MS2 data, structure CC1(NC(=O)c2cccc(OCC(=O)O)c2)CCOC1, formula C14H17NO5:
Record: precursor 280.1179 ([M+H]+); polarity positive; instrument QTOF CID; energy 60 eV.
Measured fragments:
75.0242 408 C6H3+
77.0390 999 C6H5+
79.0550 243 C6H7+
81.0339 363 C5H5O+
92.0265 784 C6H4O+
102.0336 225 C7H4N+
105.0342 292 C7H5O+
109.0291 191 C6H5O2+
120.0443 181 C7H6NO+
121.0285 179 C7H5O2+
132.0447 92 C8H6NO+
137.0490 63 C7H7NO2+
